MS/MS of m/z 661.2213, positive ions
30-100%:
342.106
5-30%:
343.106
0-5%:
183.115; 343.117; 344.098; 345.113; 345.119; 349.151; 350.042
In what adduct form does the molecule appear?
[2M+Na]+
Which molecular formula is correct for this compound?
C16H18FN3OS
Anyone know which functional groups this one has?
amide, aniline nitrogen, benzene ring, piperazine, thiazole, aryl fluoride
What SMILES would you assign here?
O=C(CCc1nccs1)N1CCN(c2ccccc2F)CC1
Can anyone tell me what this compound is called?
1-[4-(2-fluorophenyl)piperazin-1-yl]-3-(1,3-thiazol-2-yl)propan-1-one
Instrument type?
Bruker timsTOF Pro 2
Energy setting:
60 eV
Collision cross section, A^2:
256.9
